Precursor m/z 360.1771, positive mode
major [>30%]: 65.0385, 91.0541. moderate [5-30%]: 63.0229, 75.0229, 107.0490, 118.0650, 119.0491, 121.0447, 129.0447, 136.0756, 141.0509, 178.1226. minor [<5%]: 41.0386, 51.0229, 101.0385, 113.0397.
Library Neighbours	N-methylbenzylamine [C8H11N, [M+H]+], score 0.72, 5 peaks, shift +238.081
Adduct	[M+H-H2O]+
Formula	C21H25F2NO3
Diagnostic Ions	91.0541 = benzyl/tropylium
Rdbe	9
Smiles	CC(C)Oc1ccc(C(O)CNC(=O)CC(C)c2ccc(F)cc2F)cc1
Instrument	Orbitrap ID-X, MSn scans merged into one pseudo-MS2
Collision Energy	stepped or merged NCE 20/30/40/60
